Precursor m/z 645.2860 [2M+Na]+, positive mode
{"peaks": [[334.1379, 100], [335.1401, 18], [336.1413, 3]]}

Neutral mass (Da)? 311.1481
Anyone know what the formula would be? C14H21N3O5
Give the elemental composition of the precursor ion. C28H42N6NaO10+
Note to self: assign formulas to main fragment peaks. 334.1379 C14H21N3NaO5+
MS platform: Bruker timsTOF Pro 2
Collision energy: 20 eV
CCS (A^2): 249.1
